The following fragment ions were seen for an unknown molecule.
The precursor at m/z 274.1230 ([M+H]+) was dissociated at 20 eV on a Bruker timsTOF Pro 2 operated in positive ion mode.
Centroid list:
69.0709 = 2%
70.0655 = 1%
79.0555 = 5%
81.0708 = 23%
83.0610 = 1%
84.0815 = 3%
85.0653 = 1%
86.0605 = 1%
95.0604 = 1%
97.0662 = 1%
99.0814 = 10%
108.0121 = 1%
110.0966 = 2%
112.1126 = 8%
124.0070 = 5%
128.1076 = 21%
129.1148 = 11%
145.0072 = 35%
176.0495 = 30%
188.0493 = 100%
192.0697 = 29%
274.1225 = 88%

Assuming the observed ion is [M+H]+, M is 274.1230 - 1.0073 = 273.1157 Da.
24 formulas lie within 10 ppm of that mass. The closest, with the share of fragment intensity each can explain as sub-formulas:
C11H16F5NO +1.9 ppm, 87%
C9H13F2N7O +2.8 ppm, 88%
C11H19N3O3S +3.7 ppm, 100%
C8H17F2N3O5 +7.7 ppm, 78%
C12H20NO4P +10.0 ppm, 87%
Formula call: C11H19N3O3S | +3.7 ppm | RDBE 4
Interpretation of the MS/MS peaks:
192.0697 C7H14NO3S+, loss of C4H6N2
188.0493 C6H10N3O2S+, loss of C5H10O
176.0495 C5H10N3O2S+, loss of C6H10O
145.0072 C4H5N2O2S+, loss of C7H15NO
129.1148 C7H15NO+, loss of C4H5N2O2S
128.1076 C7H14NO+, loss of C4H6N2O2S
112.1126 C7H14N+, loss of C4H6N2O3S
99.0814 C6H11O+, loss of C5H9N3O2S
81.0708 C6H9+, loss of C5H11N3O3S
Substructure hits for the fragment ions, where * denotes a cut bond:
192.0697 *S(=O)(=O)N(C)CC1CCCOC1
188.0493 *CN(C)S(=O)(=O)c1ccnn1C
176.0495 *N(C)S(=O)(=O)c1ccnn1C
145.0072 *S(=O)(=O)c1ccnn1C
So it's CN(CC1CCCOC1)S(=O)(=O)c1ccnn1C, which fits C11H19N3O3S.
